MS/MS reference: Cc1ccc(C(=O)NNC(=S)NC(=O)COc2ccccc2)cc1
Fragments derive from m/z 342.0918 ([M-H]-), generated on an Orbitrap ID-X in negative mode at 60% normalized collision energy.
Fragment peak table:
41.9980: 9 = CNO-; 57.9751: 37 = CNS-; 84.9860: 5 = C2HN2S-; 93.0339: 100 = C6H5O-; 117.0451: 64 = C7H5N2-; 159.0556: 14; 174.0665: 5; 175.0504: 72
